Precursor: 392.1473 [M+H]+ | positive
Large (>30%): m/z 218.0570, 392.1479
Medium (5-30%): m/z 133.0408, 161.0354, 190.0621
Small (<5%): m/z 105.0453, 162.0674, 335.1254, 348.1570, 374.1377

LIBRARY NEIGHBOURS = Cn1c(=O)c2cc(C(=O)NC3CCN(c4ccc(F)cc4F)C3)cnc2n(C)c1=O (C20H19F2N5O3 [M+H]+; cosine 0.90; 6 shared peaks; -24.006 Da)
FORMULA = C19H17N7O3
SMILES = Cn1cnc(-c2cccc(NC(=O)c3cnc4c(c3)c(=O)n(C)c(=O)n4C)c2)n1
INSTRUMENT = Bruker timsTOF Pro 2
COLLISION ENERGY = 20/40/60 eV combined
CCS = 195.2
